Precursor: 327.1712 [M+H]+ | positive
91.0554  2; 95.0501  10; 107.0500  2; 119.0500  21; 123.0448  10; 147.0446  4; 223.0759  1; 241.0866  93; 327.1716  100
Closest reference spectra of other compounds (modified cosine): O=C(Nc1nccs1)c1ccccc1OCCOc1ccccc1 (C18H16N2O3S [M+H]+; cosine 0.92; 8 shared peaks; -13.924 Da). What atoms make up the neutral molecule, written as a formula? C19H22N2O3. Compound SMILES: NC1CCN(C(=O)c2ccccc2OCCOc2ccccc2)C1. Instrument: Bruker timsTOF Pro 2. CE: 20 eV. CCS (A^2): 177.4.
